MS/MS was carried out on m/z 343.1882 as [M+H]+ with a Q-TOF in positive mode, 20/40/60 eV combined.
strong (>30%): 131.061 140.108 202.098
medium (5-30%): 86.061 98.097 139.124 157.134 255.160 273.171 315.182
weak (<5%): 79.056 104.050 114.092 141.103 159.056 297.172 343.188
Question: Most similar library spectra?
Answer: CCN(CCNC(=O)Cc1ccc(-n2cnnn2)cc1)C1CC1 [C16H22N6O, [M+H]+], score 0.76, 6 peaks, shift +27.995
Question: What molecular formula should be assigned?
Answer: C17H22N6O2
Question: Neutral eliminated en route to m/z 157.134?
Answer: C9H6N4O
Question: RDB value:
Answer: 10
Question: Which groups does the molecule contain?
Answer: amide, benzene ring, piperazine
Question: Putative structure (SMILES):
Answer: CC(=O)N1CCN(C(=O)Cc2ccc(-n3cnnn3)cc2)C(C)(C)C1
Question: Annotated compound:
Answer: 1-(4-acetyl-2,2-dimethylpiperazin-1-yl)-2-[4-(1H-1,2,3,4-tetrazol-1-yl)phenyl]ethan-1-one
